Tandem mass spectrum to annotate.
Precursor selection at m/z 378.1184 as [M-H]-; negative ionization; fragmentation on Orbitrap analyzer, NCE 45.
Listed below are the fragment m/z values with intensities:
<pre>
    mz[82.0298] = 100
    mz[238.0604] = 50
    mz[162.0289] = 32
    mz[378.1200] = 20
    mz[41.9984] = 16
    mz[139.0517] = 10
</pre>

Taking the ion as [M-H]-, the neutral mass is 378.1184 + 1.0073 = 379.1257 Da.
Of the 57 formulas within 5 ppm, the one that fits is C17H16F3N5O2 (+0.2 ppm, RDBE 11).
Fragment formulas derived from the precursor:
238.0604 C11H7F3N3-, loss of C6H8N2O2
162.0289 C5H3F3N3-, loss of C12H12N2O2
139.0517 C6H7N2O2-, loss of C11H8F3N3
82.0298 C4H4NO-, loss of C13H11F3N4O
41.9984 CNO-, loss of C16H15F3N4O; cyanate
Everything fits O=C1CC(CNC(=O)c2cccc(Nc3nccc(C(F)(F)F)n3)c2)CN1, a C17H16F3N5O2 molecule.
